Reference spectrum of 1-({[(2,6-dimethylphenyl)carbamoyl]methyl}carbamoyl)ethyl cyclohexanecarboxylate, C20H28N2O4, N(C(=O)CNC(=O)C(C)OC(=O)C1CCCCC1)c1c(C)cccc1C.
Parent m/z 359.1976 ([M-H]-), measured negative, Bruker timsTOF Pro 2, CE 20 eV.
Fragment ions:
#1 127.077=264
#2 166.088=99
#3 184.098=245
#4 192.103=999
#5 249.125=340
#6 287.176=171
#7 359.198=118
Collision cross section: 186.8
